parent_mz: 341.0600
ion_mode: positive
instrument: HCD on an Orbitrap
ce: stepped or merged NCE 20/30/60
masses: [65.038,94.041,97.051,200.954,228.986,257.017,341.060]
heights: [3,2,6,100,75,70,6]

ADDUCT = [M+H]+
FORMULA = C13H17BrN4O2
FRAGMENTS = 257.017 C11H14BrO2+; 228.986 C9H10BrO2+; 97.051 C3H5N4+
SMILES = CCOc1cc(CNc2ncn[nH]2)cc(Br)c1OCC
